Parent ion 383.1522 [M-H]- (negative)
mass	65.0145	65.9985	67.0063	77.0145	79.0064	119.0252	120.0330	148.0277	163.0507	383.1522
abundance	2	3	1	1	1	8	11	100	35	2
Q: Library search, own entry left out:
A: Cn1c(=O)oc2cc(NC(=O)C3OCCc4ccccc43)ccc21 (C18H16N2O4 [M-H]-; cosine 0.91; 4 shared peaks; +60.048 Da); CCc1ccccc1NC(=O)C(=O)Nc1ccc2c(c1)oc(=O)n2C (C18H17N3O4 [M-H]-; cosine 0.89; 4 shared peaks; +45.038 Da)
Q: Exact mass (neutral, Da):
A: 384.1598
Q: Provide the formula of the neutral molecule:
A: C20H21FN4O3
Q: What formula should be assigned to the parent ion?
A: C20H20FN4O3-
Q: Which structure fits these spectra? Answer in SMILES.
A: Cn1c(=O)oc2cc(NC(=O)NCC3CCN(c4ccc(F)cc4)C3)ccc21
Q: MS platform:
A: Orbitrap ID-X, MSn scans merged into one pseudo-MS2
Q: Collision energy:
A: NCE 20/30/40/60 merged
